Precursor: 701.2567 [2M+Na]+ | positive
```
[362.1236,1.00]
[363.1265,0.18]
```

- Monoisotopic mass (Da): 339.1331
- Formula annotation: C17H17N5O3
- Which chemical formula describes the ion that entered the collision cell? C34H34N10NaO6+
- Instrument: Bruker timsTOF Pro 2
- CE: stepped 20/40/60 eV
- Collision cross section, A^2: 259.1
